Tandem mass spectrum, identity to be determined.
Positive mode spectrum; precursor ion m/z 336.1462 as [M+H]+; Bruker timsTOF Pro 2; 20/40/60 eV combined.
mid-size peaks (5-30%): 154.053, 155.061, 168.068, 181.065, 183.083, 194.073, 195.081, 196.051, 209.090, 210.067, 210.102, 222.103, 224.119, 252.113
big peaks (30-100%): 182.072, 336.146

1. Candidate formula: C18H17N5O2
2. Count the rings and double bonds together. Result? 13
3. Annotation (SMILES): Cc1nnc(C2CN(c3c(C#N)cnc4ccccc34)CC(C)O2)o1
